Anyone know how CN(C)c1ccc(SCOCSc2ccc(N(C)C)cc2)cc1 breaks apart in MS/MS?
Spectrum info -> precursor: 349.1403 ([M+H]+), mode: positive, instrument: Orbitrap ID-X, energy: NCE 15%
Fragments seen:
152.053:47 166.068:100 196.079:2 228.051:7
